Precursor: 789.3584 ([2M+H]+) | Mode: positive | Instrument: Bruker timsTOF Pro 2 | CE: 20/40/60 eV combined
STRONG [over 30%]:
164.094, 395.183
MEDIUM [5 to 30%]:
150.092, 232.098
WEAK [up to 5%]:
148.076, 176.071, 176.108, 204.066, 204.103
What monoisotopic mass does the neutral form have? 394.1753. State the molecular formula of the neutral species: C20H22N6O3. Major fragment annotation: 395.183 C20H23N6O3+; 176.071 C10H10NO2+; 164.094 C7H10N5+; 150.092 C9H12NO+; 148.076 C9H10NO+. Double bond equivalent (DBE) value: 13. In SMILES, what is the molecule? CCNc1cnc(-c2noc(C3CC(=O)N(c4ccccc4OCC)C3)n2)cn1.
